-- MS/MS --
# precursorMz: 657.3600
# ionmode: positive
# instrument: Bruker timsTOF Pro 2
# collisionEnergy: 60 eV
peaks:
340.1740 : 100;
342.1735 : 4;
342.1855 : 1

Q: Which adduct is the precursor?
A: [2M+Na]+
Q: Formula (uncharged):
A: C16H23N5O2
Q: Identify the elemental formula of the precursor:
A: C32H46N10NaO4+
